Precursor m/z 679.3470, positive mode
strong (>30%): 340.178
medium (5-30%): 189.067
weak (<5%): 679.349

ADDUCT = [2M+H]+
NEUTRAL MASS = 339.1695
FORMULA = C18H21N5O2
FRAGMENTS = 340.178 C18H22N5O2+, 189.067 C10H9N2O2+
RDBE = 11
SMILES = O=C(NC1CCCC1n1ccnc1)c1ccc(N2CCNC2=O)cc1
INSTRUMENT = Bruker timsTOF Pro 2
COLLISION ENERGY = stepped 20/40/60 eV
CCS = 244.7
